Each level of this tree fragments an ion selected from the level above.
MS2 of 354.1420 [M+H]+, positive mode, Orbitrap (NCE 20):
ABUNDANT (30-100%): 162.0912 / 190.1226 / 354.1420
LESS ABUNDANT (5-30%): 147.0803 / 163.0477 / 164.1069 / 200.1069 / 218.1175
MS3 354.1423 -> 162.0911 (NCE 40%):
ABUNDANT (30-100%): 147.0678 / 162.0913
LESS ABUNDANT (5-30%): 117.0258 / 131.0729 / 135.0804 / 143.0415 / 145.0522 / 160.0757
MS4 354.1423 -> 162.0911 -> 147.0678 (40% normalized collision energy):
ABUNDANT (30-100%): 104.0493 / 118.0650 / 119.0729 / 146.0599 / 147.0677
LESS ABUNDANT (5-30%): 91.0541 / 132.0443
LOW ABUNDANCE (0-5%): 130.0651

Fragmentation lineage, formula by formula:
C17H19F3N3O2+ -(C7H7F3N2O)-> C10H12NO+ -(CH3)-> C9H9NO+
- Formula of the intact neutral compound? C17H18F3N3O2
- What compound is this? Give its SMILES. COc1cccc2c1CN(C(=O)C(C)n1ccc(C(F)(F)F)n1)CC2
